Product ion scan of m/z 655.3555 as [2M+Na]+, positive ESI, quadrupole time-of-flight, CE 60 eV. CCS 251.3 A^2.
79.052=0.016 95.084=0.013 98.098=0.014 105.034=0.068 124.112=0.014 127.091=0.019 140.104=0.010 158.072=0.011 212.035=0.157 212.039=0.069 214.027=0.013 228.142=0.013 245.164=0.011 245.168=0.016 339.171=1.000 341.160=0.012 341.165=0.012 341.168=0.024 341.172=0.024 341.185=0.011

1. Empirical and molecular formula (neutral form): C15H28N2O3S
2. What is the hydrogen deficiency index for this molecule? 3
3. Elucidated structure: CC(C)N(CC1CCC1)C(=O)NCC1CCS(=O)(=O)CC1
